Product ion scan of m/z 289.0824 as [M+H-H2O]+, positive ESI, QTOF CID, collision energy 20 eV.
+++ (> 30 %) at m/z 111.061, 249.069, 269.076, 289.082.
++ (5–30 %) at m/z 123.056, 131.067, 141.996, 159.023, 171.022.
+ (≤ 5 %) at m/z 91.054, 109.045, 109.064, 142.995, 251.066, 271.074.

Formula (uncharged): C12H16F2N2O3S. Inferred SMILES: COc1cc(C(=O)NCC2(O)CCC(F)(F)CC2)sn1. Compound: N-[(4,4-difluoro-1-hydroxycyclohexyl)methyl]-3-methoxy-1,2-thiazole-5-carboxamide.
